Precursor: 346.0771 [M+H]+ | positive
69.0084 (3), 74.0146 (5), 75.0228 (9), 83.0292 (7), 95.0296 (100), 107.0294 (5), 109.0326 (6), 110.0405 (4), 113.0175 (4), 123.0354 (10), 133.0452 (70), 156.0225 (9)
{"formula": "C15H12FN5O2S", "smiles": "CCc1nnc(NC(=O)c2ccc(=O)n(-c3ccc(F)cc3)n2)s1", "instrument": "Bruker timsTOF Pro 2", "collision_energy": "60 eV", "ccs": "183.4"}
